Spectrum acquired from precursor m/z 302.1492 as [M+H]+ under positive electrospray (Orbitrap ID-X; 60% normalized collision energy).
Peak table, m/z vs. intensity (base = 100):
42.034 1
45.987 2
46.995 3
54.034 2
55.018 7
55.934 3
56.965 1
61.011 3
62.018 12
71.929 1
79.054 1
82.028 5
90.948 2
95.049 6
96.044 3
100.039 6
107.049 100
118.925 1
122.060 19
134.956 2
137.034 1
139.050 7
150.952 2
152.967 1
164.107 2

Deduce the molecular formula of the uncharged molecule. C16H19N3O3
Name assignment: 2-METHOXY-N-[(4-PROPOXYPHENYL)METHYL]PYRIMIDINE-5-CARBOXAMIDE
Elucidated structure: CCCOc1ccc(CNC(=O)c2cnc(OC)nc2)cc1
